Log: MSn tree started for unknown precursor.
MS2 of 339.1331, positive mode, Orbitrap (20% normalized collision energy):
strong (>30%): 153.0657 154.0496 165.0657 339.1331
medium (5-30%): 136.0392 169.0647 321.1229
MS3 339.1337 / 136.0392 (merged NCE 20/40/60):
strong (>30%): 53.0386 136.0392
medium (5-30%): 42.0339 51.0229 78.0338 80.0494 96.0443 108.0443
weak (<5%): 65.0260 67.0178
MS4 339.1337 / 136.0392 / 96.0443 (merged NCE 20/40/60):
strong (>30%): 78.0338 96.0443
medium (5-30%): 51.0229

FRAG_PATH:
C19H19N2O4+, minus C12H13NO2 gives C7H6NO2+, minus C2O gives C5H6NO+
Q: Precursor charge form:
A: [M+H]+
Q: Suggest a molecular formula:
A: C19H18N2O4
Q: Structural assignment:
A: Cn1cccc(C(=O)N2CCC3(CC2)OC(=O)c2ccccc23)c1=O
